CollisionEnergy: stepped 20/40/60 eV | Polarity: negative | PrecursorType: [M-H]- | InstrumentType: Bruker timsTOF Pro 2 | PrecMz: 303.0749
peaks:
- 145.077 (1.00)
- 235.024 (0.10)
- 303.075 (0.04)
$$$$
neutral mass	304.0816
formula	C14H16N4S2
smiles	Cc1cccc(Nc2nnc(SCCCC#N)s2)c1C
